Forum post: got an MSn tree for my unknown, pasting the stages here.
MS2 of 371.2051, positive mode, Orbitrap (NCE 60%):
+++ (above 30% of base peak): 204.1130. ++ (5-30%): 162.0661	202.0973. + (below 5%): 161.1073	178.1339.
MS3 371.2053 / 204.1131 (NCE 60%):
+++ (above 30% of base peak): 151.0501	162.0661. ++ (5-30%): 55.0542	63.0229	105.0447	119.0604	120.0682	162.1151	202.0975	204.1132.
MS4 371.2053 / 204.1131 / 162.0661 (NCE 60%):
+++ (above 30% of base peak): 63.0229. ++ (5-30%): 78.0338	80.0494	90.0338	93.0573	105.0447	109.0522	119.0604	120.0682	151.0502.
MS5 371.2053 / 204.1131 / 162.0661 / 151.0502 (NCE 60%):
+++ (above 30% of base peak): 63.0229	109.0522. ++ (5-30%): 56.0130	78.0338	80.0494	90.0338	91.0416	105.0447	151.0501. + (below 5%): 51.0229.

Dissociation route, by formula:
C18H26F3N4O+, minus C7H12F3N gives C11H14N3O+, minus C3H6 gives C8H8N3O+
Adduct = [M+H]+
Formula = C18H25F3N4O
Smiles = O=C(NCc1ccnc(N2CCCC2)c1)NC1CCC(C(F)(F)F)CC1
